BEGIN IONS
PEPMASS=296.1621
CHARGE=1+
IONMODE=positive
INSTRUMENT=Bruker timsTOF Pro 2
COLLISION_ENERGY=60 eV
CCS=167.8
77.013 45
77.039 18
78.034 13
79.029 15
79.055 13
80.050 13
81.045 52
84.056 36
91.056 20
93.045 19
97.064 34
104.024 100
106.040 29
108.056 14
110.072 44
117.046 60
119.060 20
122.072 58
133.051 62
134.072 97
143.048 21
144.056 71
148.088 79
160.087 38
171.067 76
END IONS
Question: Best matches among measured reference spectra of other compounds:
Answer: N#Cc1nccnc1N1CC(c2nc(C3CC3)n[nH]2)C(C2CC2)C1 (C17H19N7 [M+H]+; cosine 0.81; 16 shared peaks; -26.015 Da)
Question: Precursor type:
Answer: [M+H]+
Question: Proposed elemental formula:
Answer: C15H17N7
Question: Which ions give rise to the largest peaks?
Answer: 171.067 C9H7N4+; 148.088 C8H10N3+; 144.056 C8H6N3+; 134.072 C7H8N3+; 133.051 C6H5N4+; 122.072 C6H8N3+; 117.046 C7H5N2+; 104.024 C5H2N3+
Question: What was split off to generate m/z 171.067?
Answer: C6H11N3
Question: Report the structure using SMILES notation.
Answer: Cc1n[nH]c(C2CN(c3ccnc(C#N)n3)CC2C2CC2)n1
